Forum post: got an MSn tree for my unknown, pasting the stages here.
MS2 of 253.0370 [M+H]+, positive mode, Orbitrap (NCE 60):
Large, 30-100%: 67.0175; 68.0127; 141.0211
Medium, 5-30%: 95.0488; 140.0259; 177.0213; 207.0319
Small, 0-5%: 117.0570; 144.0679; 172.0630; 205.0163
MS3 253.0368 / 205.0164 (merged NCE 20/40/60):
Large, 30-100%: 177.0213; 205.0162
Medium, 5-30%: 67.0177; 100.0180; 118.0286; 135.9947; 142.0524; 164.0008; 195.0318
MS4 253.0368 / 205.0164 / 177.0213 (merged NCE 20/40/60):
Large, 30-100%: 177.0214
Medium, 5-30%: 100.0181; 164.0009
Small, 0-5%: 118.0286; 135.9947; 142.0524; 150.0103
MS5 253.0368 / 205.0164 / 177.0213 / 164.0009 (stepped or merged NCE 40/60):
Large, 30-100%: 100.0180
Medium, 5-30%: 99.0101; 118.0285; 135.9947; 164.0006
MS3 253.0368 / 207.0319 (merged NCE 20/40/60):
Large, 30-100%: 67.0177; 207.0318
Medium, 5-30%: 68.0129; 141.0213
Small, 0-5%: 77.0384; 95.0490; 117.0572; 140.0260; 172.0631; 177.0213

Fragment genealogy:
C11H10ClN2O3+, minus CH4O2 gives C10H6ClN2O+, minus CO gives C9H6ClN2+
C11H10ClN2O3+, minus CH2O2 gives C10H8ClN2O+
Question: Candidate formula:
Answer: C11H9ClN2O3
Question: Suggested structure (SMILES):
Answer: O=C(O)CC1=NN(c2cccc(Cl)c2)C(=O)C1
